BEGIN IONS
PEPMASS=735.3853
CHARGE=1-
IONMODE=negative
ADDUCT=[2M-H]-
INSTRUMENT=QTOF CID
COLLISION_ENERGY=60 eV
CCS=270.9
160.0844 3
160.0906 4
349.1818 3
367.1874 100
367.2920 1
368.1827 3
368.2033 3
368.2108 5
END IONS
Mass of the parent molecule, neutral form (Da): 368.1961
Based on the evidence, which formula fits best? C19H24N6O2
Proposed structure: CN(C)c1nc2cc(C(=O)NC3CC(Cn4cccn4)CC3O)ccc2[nH]1
